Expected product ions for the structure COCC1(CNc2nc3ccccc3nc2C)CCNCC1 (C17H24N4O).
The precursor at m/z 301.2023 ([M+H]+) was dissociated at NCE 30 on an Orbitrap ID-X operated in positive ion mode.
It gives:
110.0964 (7), 142.1226 (100), 172.0870 (10), 269.1763 (58), 284.1760 (4), 301.2026 (21)
